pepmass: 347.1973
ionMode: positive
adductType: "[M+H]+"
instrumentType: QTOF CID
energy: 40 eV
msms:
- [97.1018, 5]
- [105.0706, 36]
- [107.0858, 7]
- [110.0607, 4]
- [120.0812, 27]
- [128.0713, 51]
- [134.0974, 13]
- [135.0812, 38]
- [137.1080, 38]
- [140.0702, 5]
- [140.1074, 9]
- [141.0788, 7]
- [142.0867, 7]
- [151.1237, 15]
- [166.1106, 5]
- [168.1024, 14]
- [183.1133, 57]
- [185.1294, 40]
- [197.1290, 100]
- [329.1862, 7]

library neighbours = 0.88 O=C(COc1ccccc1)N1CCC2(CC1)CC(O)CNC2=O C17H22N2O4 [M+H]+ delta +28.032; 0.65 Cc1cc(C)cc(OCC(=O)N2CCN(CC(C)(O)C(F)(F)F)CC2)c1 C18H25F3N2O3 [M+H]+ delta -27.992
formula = C19H26N2O4
fragments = 197.1290 C10H17N2O2+; 185.1294 C9H17N2O2+; 183.1133 C9H15N2O2+; 135.0812 C9H11O+; 128.0713 C6H10NO2+
smiles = Cc1cc(C)cc(OCC(=O)N2CCC3(CC2)CC(O)CNC3=O)c1
